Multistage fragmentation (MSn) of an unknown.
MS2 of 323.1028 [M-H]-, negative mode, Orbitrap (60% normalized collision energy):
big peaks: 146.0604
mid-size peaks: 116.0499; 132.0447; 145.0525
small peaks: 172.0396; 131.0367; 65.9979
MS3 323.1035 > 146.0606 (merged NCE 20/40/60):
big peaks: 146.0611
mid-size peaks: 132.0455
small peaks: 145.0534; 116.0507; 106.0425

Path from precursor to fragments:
C18H15N2O4- -(C9H7NO3)-> C9H8NO-
What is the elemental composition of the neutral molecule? C18H16N2O4. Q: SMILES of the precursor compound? c1(CC(=O)Nc2cccc(C(=O)OC)c2)noc2ccc(C)cc12.
